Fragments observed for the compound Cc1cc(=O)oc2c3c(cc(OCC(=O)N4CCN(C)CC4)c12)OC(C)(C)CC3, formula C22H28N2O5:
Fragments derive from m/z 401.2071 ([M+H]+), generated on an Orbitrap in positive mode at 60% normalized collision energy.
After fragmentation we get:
large, over 30% | 99.0913 [C5H11N2+] 70.0648 [C4H8N+] 98.0835 [C5H10N2+] 56.0492 [C3H6N+]
medium, 5 to 30% | 57.0570 [C3H7N+] 97.0757 [C5H9N2+] 217.0495 [C12H9O4+] 101.1070 [C5H13N2+]
